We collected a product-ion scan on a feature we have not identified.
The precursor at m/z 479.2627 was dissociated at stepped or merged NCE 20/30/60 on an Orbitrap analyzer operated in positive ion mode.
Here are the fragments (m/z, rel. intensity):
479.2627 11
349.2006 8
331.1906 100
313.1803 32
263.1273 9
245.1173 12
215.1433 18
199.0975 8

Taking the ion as [M+H]+, the neutral mass is 479.2627 - 1.0073 = 478.2554 Da.
5 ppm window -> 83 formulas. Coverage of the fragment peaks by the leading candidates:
C18H41F2N4O4PS 0.0 ppm, 89%
C27H39FO4S +0.2 ppm, 100%
C20H31FN10O3 -2.2 ppm, 100%
C14H36ClFN10O5 +2.4 ppm, 91%
C26H38O8 -2.6 ppm, 100%
Tie-break: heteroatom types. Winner C26H38O8 (-2.6 ppm, RDBE 8); runner-up C27H39FO4S needs more element kinds.
Consistent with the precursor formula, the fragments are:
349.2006 C20H29O5+, loss of C6H10O3
331.1906 C20H27O4+, loss of C6H12O4
313.1803 C20H25O3+, loss of C6H14O5
263.1273 C15H19O4+, loss of C11H20O4
245.1173 C15H17O3+, loss of C11H22O5
215.1433 C15H19O+, loss of C11H20O7
199.0975 C10H15O4+, loss of C16H24O4
These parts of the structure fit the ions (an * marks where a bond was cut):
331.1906 *C1C(*)C2(C)C(CCCC23CO3)C2(C)CCC3(COC(=O)C3)OC12C
Ontology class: Naphthopyrans
The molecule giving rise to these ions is CC(=O)OC1C(OC(=O)C(C)C)C2(C)OC3(CCC2(C)C2CCCC4(CO4)C12C)COC(=O)C3 (C26H38O8).
